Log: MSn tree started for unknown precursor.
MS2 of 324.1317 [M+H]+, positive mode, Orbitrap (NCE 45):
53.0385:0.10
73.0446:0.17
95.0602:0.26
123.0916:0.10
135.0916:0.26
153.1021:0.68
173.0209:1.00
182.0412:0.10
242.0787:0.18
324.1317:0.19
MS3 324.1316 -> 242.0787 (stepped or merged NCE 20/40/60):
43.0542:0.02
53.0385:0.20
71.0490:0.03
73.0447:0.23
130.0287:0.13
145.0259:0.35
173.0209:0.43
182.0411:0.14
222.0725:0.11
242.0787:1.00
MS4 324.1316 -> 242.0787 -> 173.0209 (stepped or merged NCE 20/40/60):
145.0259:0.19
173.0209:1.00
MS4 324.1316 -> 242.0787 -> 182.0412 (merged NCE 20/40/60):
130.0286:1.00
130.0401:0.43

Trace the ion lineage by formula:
C16H17F3N3O+ -(C4H6N2)-> C12H11F3NO+ -(C4H7N)-> C8H4F3O+
C16H17F3N3O+ -(C4H6N2)-> C12H11F3NO+ -(C3H5F)-> C9H6F2NO+
{"formula": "C16H16F3N3O", "smiles": "Cc1cnn(CC2CN(C(=O)c3ccccc3C(F)(F)F)C2)c1", "name": "4-methyl-1-({1-[2-(trifluoromethyl)benzoyl]azetidin-3-yl}methyl)-1H-pyrazole"}
